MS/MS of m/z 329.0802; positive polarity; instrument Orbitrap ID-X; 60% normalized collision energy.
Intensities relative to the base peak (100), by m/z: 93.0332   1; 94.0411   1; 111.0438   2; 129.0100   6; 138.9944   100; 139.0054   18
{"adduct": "[M+H]+", "formula": "C16H13ClN4O2", "smiles": "C(=O)(c1ccccc1Cl)n1nc(-c2ccc(OC)cc2)nc1N"}
